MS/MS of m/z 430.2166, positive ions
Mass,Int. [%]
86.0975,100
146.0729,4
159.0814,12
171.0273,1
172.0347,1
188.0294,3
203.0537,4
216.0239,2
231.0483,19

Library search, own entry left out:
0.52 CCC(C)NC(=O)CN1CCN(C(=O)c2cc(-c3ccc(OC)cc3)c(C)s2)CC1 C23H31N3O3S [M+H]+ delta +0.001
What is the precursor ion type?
[M+H]+
Molecular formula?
C23H31N3O3S
Parent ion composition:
C23H32N3O3S+
Product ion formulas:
231.0483 C13H11O2S+; 203.0537 C12H11OS+; 86.0975 C5H12N+
Structure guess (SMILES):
CCN(CC)CC(=O)N1CCN(C(=O)c2cc(-c3ccc(OC)cc3)c(C)s2)CC1
MS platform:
Bruker timsTOF Pro 2
Collision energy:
60 eV
CCS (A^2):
210.1
